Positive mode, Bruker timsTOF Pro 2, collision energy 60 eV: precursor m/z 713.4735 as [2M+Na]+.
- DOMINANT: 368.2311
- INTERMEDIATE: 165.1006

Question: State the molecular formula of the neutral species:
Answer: C20H31N3O2
Question: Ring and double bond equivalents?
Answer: 7
Question: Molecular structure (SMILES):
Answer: C(C)(=O)N1CCCN(C(=O)NCC(C)(C)c2ccc(C)cc2C)CC1
